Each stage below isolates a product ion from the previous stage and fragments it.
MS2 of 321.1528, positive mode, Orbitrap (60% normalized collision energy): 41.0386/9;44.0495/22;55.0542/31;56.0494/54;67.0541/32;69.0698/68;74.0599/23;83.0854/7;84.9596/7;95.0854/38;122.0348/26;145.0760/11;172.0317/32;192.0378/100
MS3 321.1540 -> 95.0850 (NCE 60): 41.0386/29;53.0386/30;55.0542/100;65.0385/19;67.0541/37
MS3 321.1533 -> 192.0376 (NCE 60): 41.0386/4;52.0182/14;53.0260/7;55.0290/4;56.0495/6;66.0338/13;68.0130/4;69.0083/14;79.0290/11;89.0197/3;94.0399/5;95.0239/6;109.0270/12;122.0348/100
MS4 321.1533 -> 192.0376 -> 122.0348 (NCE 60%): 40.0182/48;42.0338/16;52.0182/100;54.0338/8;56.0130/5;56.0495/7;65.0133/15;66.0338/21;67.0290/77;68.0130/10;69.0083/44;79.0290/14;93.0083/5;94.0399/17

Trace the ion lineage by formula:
C13H20F3N4O2+ -(C6H9F3N4O2)-> C7H11+
C13H20F3N4O2+ -(C7H15NO)-> C6H5F3N3O+ -(CHF3)-> C5H4N3O+
Which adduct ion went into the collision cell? [M+H]+. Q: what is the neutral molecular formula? C13H19F3N4O2. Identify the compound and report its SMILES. CC1(C)CC(NC(=O)Nc2ccn(CC(F)(F)F)n2)CCO1.
